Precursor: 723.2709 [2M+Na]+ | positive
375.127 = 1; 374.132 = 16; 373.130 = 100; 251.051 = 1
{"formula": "C16H22N4O3S", "fragments": "373.130 C16H22N4NaO3S+", "instrument": "Bruker timsTOF Pro 2", "collision_energy": "20 eV", "ccs": "248.4"}
